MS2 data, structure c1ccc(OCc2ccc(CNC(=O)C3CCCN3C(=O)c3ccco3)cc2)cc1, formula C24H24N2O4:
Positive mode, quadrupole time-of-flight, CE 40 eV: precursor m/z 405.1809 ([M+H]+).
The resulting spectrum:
95.013 79 C5H3O2+
104.062 8 C8H8+
164.071 100 C9H10NO2+
197.097 3 C14H13O+
Collision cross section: 203.8
